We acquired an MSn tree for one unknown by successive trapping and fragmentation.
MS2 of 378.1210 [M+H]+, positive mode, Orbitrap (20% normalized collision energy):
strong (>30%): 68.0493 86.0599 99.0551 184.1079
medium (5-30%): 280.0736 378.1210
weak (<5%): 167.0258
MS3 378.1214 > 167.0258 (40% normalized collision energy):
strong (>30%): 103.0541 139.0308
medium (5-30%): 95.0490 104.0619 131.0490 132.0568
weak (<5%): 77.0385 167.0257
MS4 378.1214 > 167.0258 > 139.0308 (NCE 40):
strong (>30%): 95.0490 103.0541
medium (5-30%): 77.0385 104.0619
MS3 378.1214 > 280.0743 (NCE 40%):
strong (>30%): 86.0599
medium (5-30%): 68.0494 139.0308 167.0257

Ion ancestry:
C18H21ClN3O4+ -(C9H13N3O3)-> C9H8ClO+ -(CO)-> C8H8Cl+
C18H21ClN3O4+ -(C4H6N2O)-> C14H15ClNO3+
Formula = C18H20ClN3O4
Smiles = CCc1nnc(C2CC(O)CN2C(=O)C2COc3ccc(Cl)cc3C2)o1
